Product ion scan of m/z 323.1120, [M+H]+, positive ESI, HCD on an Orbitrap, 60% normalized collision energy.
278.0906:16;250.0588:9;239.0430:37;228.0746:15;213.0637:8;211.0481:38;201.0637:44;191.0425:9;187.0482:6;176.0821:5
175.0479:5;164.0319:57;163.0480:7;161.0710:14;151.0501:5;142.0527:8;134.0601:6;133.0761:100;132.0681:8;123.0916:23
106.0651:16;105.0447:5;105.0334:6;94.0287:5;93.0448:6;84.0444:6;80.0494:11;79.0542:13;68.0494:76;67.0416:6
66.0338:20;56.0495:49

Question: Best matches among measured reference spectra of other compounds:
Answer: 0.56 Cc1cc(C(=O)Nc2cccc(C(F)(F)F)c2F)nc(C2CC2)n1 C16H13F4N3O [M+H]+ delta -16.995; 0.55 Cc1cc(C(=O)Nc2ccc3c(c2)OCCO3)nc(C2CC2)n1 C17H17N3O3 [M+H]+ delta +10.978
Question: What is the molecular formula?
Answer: C15H13F3N4O
Question: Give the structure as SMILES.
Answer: O=c1[nH]c(C2CC2)nc2c1CN(c1ccc(C(F)(F)F)cn1)C2
